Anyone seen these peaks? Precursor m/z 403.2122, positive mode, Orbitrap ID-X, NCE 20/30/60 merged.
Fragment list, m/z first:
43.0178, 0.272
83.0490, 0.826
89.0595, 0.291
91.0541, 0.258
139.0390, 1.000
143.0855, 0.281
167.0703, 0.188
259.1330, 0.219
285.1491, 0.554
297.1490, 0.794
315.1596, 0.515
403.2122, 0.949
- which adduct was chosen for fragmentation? [M+H]+
- State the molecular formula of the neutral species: C23H30O6
- Can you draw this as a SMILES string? COc1cc(C=CC=CC=CC(C)=CC2(C)OC(C)C(C)(O)C2O)oc(=O)c1C
- Reported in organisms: Aspergillus terreus
